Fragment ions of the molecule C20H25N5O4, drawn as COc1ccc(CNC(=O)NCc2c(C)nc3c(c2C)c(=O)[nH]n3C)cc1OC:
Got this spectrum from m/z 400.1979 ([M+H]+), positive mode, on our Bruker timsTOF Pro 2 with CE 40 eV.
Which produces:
        Peak          m/e    intensity          ion
---------------------------------------------------
           1     150.1034            3     C8H12N3+
           2     151.0762           11     C9H11O2+
           3     175.0752            6
           4     178.0987           24    C9H12N3O+
           5     190.0985          100   C10H12N3O+
           6     233.1041           22  C11H13N4O2+
Ion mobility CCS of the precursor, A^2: 181.6
